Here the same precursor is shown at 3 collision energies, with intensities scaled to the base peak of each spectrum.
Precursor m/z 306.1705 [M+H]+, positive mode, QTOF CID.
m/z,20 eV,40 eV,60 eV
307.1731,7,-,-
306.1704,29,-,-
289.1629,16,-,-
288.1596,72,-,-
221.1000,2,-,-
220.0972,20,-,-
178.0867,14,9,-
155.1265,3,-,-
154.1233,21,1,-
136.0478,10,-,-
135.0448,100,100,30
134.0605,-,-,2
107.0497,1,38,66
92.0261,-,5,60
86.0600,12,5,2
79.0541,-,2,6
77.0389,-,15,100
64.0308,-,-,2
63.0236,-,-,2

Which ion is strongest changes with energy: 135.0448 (C8H7O2+) at the low end, 77.0389 (C6H5+) at the high end.
fragments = 288.1596 C17H22NO3+, 220.0972 C12H14NO3+, 178.0867 C10H12NO2+, 154.1233 C9H16NO+, 135.0448 C8H7O2+, 107.0497 C7H7O+, 92.0261 C6H4O+, 86.0600 C4H8NO+
formula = C17H23NO4
smiles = COc1cccc(C(=O)N2CCOCC2C2CCCC2O)c1
